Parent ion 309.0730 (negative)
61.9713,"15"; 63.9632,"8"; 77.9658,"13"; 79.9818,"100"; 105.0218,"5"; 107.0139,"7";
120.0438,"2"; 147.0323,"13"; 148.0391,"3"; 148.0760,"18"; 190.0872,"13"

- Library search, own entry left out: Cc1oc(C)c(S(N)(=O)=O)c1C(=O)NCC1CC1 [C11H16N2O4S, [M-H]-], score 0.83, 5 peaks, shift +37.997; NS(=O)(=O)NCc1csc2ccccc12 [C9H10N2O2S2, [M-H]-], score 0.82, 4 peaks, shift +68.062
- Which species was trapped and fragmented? [M-H]-
- Anyone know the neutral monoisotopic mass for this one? 310.0799
- What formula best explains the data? C11H16F2N2O4S
- Functional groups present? amide; sulfonamide; furan
- Title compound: N-(2,2-difluoroethyl)-5-methyl-N-propyl-4-sulfamoylfuran-2-carboxamide
- Can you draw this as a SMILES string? CCCN(CC(F)F)C(=O)c1cc(S(N)(=O)=O)c(C)o1
- Instrument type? Bruker timsTOF Pro 2
- Energy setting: 40 eV
- Collision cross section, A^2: 171.4
